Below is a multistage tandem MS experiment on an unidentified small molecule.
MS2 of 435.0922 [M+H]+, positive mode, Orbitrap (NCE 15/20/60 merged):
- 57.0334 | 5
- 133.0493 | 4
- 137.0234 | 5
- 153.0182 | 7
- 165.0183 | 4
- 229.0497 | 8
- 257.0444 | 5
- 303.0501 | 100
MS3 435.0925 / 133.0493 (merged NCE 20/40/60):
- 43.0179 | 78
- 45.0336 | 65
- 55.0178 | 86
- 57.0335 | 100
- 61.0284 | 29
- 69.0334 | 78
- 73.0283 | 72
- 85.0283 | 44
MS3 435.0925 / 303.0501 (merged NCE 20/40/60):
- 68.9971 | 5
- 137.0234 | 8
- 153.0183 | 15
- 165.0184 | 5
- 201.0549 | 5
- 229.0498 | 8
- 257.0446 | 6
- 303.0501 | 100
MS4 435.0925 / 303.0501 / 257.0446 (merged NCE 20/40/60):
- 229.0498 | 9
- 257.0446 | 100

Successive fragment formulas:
C20H19O11+, minus C15H10O7 gives C5H9O4+
C20H19O11+, minus C5H8O4 gives C15H11O7+, minus CH2O2 gives C14H9O5+
Formula	C20H18O11
Np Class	Shikimates and Phenylpropanoids; Flavonoids
Smiles	O=c1c(OC2OC(CO)C(O)C2O)c(-c2ccc(O)c(O)c2)oc2cc(O)cc(O)c12
Name	Avicularin
